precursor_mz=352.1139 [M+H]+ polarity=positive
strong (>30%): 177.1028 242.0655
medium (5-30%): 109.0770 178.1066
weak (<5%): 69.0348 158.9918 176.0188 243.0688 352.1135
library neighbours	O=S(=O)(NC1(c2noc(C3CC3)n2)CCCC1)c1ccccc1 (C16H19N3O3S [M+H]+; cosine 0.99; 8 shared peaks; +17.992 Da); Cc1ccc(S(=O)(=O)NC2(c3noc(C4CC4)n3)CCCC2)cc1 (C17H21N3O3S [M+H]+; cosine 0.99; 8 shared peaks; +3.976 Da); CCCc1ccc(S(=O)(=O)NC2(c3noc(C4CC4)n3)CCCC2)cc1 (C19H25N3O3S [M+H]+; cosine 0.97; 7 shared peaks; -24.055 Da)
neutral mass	351.1053
formula	C16H18FN3O3S
smiles	O=S(=O)(NC1(c2noc(C3CC3)n2)CCCC1)c1ccc(F)cc1
instrument	Bruker timsTOF Pro 2
collision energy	20 eV
